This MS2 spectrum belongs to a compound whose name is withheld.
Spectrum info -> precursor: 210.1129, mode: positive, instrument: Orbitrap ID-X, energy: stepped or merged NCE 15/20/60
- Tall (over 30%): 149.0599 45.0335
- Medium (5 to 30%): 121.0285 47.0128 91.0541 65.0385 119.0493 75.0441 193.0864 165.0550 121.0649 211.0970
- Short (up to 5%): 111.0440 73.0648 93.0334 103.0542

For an [M+H]+ ion, the uncharged species has mass 210.1129 - 1.0073 = 209.1056 Da.
5 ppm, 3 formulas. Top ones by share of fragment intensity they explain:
C11H15NO3 +2.1 ppm, 97%
C9H17F2NS +3.1 ppm, 7%
C8H16FNO4 -3.4 ppm, 25%
The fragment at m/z 149.0599 argues against C8H16FNO4, since only C11H15NO3 gives a fit, namely C9H9O2+.
C11H15NO3 (+2.1 ppm, RDBE 5) gives the best fit to the product ions.
Fragment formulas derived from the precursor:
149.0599 C9H9O2+, loss of C2H7NO
121.0285 C7H5O2+, loss of C4H11NO
91.0541 C7H7+, loss of C4H9NO3
65.0385 C5H5+, loss of C6H11NO3
45.0335 C2H5O+, loss of C9H11NO2
Portions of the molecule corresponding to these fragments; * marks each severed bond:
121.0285 *Oc1ccccc1C(*)=O
This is Etosalamide (C11H15NO3): CCOCCOc1ccccc1C(N)=O
